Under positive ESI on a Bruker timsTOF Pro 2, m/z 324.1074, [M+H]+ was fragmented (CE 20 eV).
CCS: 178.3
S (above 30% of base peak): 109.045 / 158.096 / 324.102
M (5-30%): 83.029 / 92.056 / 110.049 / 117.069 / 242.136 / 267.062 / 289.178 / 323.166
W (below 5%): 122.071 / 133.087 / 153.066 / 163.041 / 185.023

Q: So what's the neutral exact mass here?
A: 323.0991
Q: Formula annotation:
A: C16H18FNO3S
Q: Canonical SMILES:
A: O=S(=O)(Cc1cccc(F)c1)NCC(O)Cc1ccccc1
